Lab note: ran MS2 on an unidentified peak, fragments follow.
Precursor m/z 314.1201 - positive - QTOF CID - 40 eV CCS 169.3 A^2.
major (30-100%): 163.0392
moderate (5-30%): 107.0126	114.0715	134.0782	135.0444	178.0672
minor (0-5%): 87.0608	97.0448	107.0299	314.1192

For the [M+H]+ case the neutral comes to 314.1201 - 1.0073 = 313.1128 Da.
Taking C15H17F2NO4 from the 41 candidates at 10 ppm (+0.8 ppm error, RDBE 7).
Which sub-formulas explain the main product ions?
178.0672 C7H10F2NO2+, loss of C8H8O2
163.0392 C9H7O3+, loss of C6H11F2NO
135.0444 C8H7O2+, loss of C7H11F2NO2
134.0782 C6H10F2N+, loss of C9H8O4
114.0715 C6H9FN+, loss of C9H9FO4
107.0126 C6H3O2+, loss of C9H15F2NO2
97.0448 C6H6F+, loss of C9H12FNO4
Annotated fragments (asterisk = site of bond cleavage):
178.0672 *C(=O)N1CCC(O)(C(F)F)CC1
163.0392 *C(=O)c1ccc2c(c1)OCCO2
135.0444 *c1ccc2c(c1)OCCO2
134.0782 *N1CCC(*)(C(F)F)CC1
Pretty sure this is FC(F)C1(O)CCN(C(=O)c2ccc3c(c2)OCCO3)CC1 - formula checks out as C15H17F2NO4.
